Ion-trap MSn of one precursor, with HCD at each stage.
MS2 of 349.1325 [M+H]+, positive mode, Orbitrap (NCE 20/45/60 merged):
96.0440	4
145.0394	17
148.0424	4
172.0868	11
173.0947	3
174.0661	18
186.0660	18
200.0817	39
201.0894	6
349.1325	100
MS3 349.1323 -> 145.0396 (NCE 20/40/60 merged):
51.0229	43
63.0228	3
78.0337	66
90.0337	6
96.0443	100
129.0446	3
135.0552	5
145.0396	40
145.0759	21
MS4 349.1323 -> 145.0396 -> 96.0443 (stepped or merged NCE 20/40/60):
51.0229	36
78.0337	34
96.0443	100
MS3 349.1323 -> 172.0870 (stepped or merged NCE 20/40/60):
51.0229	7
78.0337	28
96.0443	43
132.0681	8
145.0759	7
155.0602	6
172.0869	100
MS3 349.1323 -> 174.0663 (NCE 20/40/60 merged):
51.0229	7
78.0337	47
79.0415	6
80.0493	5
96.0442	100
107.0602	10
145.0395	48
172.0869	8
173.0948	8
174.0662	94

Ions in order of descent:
C16H21N4O3S+ -(C8H16N2O2S)-> C8H5N2O+
C16H21N4O3S+ -(C6H11NO3S)-> C10H10N3+
C16H21N4O3S+ -(C7H13NO2S)-> C9H8N3O+
{"formula": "C16H20N4O3S", "smiles": "C1CC1S(=O)(=O)N(C)CC1CN(c2cc(=O)n3ccccc3n2)C1"}
